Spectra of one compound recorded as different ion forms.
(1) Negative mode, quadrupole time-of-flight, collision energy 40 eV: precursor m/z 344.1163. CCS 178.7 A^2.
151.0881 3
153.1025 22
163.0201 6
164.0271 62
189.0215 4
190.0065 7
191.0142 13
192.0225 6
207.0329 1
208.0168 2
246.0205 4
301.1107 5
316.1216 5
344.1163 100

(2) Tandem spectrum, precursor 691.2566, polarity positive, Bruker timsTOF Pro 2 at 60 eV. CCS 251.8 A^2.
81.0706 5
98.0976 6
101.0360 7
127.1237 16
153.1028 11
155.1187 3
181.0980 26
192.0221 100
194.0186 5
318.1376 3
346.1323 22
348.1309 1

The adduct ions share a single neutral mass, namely 345.1236 from 344.1163 as [M-H]-, 345.1247 from 691.2566 as [2M+H]+.
1. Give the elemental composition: C18H20ClN3O2
2. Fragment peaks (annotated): from the [2M+H]+ precursor, 346.1323 C18H21ClN3O2+; 192.0221 C10H7ClNO+; 181.0980 C9H13N2O2+; 153.1028 C8H13N2O+; 127.1237 C7H15N2+
3. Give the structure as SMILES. Cc1[nH]c2ccc(Cl)cc2c1C(=O)N1CC(=O)NC2CCCCC21
